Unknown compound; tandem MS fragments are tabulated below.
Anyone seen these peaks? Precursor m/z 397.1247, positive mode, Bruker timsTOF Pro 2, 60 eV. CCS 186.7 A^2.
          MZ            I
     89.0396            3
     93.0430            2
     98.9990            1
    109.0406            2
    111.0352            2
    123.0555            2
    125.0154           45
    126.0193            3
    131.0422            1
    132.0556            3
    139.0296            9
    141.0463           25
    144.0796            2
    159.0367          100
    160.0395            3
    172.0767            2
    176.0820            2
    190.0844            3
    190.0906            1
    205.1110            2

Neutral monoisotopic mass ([M+H]+): 397.1247 - 1.0073 = 396.1174 Da
Within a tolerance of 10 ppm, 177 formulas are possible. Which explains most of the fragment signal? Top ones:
C12H17N10O4P +0.6 ppm, 100%
C16H18F2N6O2S -1.5 ppm, 100%
C18H19ClF2N4O2 +2.4 ppm, 100%
Both C18H19ClF2N4O2 and C12H17N10O4P account for the product ions equally. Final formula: C18H19ClF2N4O2 (+2.4 ppm, RDBE 10).
Peak-by-peak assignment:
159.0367 C6H5F2N2O+, loss of C12H15ClN2O
125.0154 C7H6Cl+, loss of C11H14F2N4O2; chlorobenzyl
Fragmentation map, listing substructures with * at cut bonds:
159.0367 *C(=O)c1cn(C)nc1C(F)F
125.0154 *Cc1ccc(Cl)cc1
Spectrum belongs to 2-(4-chlorophenyl)-1-{4-[3-(difluoromethyl)-1-methyl-1H-pyrazole-4-carbonyl]piperazin-1-yl}ethan-1-one (C18H19ClF2N4O2); structure given as Cn1cc(C(=O)N2CCN(C(=O)Cc3ccc(Cl)cc3)CC2)c(C(F)F)n1.
